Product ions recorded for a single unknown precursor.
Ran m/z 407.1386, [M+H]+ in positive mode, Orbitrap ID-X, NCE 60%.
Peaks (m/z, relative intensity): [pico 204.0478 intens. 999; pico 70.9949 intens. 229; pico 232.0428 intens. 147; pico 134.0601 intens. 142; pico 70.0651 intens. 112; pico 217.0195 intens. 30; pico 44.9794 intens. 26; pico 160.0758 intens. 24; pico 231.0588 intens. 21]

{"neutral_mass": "406.1311", "precursor_ion": "C18H23N4O5S+", "formula": "C18H22N4O5S", "rdbe": "10", "smiles": "COc1ccccc1-c1nc(CC(=O)NC(CCCNC(N)=O)C(=O)O)cs1"}
